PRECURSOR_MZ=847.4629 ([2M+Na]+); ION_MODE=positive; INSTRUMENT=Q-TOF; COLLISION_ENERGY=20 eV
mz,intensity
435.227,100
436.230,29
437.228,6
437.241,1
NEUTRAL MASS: 412.2362
FORMULA: C24H32N2O4
FRAGMENTS: 435.227 C24H32N2NaO4+
RDBE: 10
